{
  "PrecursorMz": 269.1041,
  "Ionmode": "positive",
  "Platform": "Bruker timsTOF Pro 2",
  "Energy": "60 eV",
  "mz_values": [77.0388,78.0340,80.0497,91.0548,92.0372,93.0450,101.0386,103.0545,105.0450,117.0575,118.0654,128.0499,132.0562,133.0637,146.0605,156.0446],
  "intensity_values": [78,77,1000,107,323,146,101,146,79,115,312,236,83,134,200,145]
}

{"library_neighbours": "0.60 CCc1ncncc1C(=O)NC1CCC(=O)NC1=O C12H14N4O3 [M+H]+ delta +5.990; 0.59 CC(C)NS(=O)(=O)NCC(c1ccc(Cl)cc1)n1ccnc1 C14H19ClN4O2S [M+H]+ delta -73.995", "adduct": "[M+H]+", "candidate_formulas": "C9H15F3N4S (-0.5 ppm), C14H12N4O2 (+3.0 ppm), C12H17N2O3P (-3.2 ppm), C9H13ClN8 (+6.2 ppm), C11H16N4O2S (-9.6 ppm); 21 CHNOPSFCl formulas within 10 ppm", "formula": "C14H12N4O2", "fragments": "132.0562 C7H6N3+; 80.0497 C5H6N+; 78.0340 C5H4N+; 77.0388 C6H5+", "diagnostic_ions": "77.0388 = phenyl", "name": "N-(2-hydroxyphenyl)-3-methyl-[1,2,4]triazolo[4,3-a]pyridine-6-carboxamide", "smiles": "Cc1nnc2ccc(C(=O)Nc3ccccc3O)cn12"}
